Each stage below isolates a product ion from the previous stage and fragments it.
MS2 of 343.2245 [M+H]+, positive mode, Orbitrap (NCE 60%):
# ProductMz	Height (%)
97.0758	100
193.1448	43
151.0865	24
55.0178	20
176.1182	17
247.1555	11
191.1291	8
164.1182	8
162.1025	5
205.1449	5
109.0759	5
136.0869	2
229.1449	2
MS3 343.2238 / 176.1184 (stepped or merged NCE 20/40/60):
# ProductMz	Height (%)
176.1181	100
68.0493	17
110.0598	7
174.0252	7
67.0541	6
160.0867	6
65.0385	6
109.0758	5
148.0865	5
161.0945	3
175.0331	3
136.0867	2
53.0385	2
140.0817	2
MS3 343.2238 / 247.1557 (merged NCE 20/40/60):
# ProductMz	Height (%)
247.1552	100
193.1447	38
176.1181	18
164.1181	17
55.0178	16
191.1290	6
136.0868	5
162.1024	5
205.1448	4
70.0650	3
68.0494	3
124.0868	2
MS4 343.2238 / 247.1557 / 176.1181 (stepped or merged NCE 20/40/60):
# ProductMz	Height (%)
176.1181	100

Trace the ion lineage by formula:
C18H27N6O+, minus C8H13N3O gives C10H14N3+
C18H27N6O+, minus C5H8N2 gives C13H19N4O+, minus C3H5NO gives C10H14N3+
FORMULA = C18H26N6O
SMILES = Cc1cc(C)n(CCC(=O)N2CCCC(c3n[nH]c(C4CC4)n3)C2)n1
NAME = 1-[3-(5-CYCLOPROPYL-4H-1,2,4-TRIAZOL-3-YL)PIPERIDIN-1-YL]-3-(3,5-DIMETHYL-1H-PYRAZOL-1-YL)PROPAN-1-ONE
